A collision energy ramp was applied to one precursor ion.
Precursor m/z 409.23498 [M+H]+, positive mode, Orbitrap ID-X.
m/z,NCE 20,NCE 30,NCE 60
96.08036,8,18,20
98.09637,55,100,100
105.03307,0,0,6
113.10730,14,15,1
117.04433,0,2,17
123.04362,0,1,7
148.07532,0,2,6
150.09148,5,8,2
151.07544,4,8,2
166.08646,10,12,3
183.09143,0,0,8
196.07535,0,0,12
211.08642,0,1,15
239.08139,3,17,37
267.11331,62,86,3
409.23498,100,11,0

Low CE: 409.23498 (C22H29N6O2+) most intense. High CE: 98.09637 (C6H12N+) most intense.
MS2 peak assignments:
166.08646 C9H12NO2+; 113.10730 C6H13N2+; 98.09637 C6H12N+; 96.08036 C6H10N+
What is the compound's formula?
C22H28N6O2
Write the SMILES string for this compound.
CCOc1cc(CNCC2CCNCC2)ccc1Oc1nnnn1-c1ccccc1
